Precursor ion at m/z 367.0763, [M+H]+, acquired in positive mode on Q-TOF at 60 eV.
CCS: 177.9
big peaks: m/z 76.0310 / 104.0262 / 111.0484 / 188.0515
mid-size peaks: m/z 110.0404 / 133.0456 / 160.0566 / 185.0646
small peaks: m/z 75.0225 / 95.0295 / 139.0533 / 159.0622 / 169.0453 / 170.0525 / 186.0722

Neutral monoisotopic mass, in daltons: 366.0686. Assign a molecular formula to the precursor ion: C16H16FN2O5S+. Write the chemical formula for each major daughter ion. 110.0404 C6H5FN+; 104.0262 C7H4O+; 95.0295 C6H4F+; 76.0310 C6H4+; 75.0225 C6H3+. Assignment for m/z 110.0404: C6H5FN+. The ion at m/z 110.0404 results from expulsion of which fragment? C10H11NO5S. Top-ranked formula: C16H15FN2O5S. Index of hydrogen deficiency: 10. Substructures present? ester, amide, methoxy, aniline nitrogen, sulfonamide, benzene ring, aryl fluoride. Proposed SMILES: COC(=O)CNC(=O)c1cccc(S(=O)(=O)Nc2ccc(F)cc2)c1.
